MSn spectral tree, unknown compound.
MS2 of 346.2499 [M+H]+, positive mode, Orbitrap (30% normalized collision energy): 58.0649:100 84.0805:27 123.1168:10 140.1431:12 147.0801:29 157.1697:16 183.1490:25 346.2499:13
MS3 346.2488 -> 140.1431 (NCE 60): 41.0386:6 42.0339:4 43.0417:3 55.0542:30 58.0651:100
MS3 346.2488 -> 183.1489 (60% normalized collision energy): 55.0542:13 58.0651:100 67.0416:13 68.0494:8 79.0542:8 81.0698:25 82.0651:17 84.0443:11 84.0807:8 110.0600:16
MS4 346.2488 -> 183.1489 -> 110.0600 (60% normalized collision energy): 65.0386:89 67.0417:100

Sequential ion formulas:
C20H32N3O2+ -(C11H14N2O2)-> C9H18N+
C20H32N3O2+ -(C10H13NO)-> C10H19N2O+ -(C4H11N)-> C6H8NO+
{"formula": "C20H31N3O2", "smiles": "CC1(C)CC(NC(=O)NC2CCCOc3ccccc32)CC(C)(C)N1"}
